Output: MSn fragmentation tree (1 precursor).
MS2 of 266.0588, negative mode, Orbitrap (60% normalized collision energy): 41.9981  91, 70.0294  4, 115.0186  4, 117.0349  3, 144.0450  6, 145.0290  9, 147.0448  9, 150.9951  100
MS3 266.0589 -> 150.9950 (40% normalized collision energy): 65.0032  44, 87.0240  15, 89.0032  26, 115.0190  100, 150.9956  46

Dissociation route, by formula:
C13H13ClNO3- -(C5H9NO2)-> C8H4ClO-
{"adduct": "[M-H]-", "formula": "C13H14ClNO3", "smiles": "CC(C)(O)CNC(=O)c1ccc(Cl)c2occc12"}
